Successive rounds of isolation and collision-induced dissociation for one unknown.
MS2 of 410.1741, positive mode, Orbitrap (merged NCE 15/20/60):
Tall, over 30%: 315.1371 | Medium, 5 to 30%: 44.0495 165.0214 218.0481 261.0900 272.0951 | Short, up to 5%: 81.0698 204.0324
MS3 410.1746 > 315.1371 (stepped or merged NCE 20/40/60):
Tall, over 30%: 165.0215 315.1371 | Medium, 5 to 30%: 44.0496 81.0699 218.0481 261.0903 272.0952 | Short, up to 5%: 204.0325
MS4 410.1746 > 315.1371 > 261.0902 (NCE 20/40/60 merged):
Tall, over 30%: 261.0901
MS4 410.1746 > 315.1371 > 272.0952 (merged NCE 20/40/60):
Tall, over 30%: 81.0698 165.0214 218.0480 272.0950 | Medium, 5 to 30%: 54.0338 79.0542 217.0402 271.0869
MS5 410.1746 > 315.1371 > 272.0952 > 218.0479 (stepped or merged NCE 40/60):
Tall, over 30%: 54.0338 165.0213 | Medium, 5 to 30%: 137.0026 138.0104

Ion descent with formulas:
C22H25ClN5O+ -(C5H5NO)-> C17H20ClN4+ -(C4H6)-> C13H14ClN4+
C22H25ClN5O+ -(C5H5NO)-> C17H20ClN4+ -(C2H5N)-> C15H15ClN3+ -(C4H6)-> C11H9ClN3+
ADDUCT	[M+H]+
FORMULA	C22H24ClN5O
NAME	Balovaptan
SMILES	CN1Cc2cc(Cl)ccc2-n2c(nnc2C2CCC(Oc3ccccn3)CC2)C1
